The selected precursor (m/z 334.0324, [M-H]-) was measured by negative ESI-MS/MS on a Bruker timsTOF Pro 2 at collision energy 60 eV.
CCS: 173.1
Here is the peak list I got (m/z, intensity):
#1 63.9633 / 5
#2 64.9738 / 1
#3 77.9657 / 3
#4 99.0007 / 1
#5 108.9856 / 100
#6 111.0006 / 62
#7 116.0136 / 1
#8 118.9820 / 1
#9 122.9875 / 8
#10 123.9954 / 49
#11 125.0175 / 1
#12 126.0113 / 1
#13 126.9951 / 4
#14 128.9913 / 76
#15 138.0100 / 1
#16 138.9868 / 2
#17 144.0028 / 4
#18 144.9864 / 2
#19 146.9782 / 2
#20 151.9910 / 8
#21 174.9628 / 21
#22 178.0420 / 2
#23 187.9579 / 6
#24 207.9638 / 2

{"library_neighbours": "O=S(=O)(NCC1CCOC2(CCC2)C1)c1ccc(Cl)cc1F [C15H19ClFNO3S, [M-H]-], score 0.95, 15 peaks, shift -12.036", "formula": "C13H15ClFNO4S", "precursor_ion": "C13H14ClFNO4S-", "fragments": "174.9628 C6H4ClO2S-; 128.9913 C6H3ClF-; 111.0006 C6H4Cl-", "smiles": "CC1C(C(=O)O)CCCN1S(=O)(=O)c1ccc(Cl)cc1F"}
